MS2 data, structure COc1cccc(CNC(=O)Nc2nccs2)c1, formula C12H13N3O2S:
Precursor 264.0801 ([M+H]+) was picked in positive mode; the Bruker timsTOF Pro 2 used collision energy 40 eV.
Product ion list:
[74.006, 4.5]
[77.039, 4.6] C6H5+
[78.046, 2.2] C6H6+
[91.054, 12.8] C7H7+
[101.017, 100.0] C3H5N2S+
[121.065, 26.4] C8H9O+
[126.997, 2.0] C4H3N2OS+
